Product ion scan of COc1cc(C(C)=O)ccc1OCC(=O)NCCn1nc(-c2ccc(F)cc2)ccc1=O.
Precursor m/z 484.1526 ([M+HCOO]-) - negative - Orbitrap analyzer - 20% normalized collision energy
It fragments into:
44.9976 100
165.0547 13
189.0460 45
190.0499 16
203.0620 4
222.0761 46 C11H12NO4-
378.1249 32
386.1139 7 C22H16N3O4-
406.1200 7 C22H17FN3O4-
438.1451 5 C23H21FN3O5-
